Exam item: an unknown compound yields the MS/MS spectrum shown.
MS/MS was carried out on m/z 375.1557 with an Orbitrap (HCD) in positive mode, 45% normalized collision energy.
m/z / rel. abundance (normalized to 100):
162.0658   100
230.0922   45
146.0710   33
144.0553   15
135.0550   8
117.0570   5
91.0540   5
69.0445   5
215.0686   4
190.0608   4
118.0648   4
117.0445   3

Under [M+H]+, neutral M equals 375.1557 - 1.0073 = 374.1484 Da.
Within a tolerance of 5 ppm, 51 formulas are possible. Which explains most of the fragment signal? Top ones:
C12H22N8O4S -0.1 ppm, 79%
C15H18F4N6O +1.6 ppm, 77%
C20H18N6O2 -1.9 ppm, 100%
C11H20FN10O2P -2.2 ppm, 100%
C12H20ClFN10O -2.6 ppm, 100%
Rather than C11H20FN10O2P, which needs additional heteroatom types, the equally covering C20H18N6O2 is selected (-1.9 ppm, RDBE 15).
Taking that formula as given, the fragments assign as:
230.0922 C12H12N3O2+, loss of C8H7N3
146.0710 C8H8N3+, loss of C12H11N3O2
144.0553 C8H6N3+, loss of C12H13N3O2
91.0540 C7H7+, loss of C13H12N6O2
69.0445 C3H5N2+, loss of C17H14N4O2
Pretty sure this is COc1cccc(-c2cc(NC(=O)c3cccc(-n4cccn4)n3)n(C)n2)c1 - formula checks out as C20H18N6O2.
